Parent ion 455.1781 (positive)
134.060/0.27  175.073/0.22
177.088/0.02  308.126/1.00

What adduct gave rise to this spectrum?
[M+H]+
Give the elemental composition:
C20H22N8O5
Assign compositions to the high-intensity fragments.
308.126 C15H14N7O+, 175.073 C7H7N6+, 134.060 C8H8NO+
Single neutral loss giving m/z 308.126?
C5H9NO4
Superclass/class:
Amino acids, peptides, and analogues
Which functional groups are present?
carboxylic acid; amide; aniline nitrogen; benzene ring; pyrimidine
Canonical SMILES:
CN(Cc1cnc2nc(N)nc(N)c2n1)c1ccc(C(=O)NC(CCC(=O)O)C(=O)O)cc1
Compound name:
methotrexate
Instrument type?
Orbitrap ID-X
Collision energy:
NCE 30
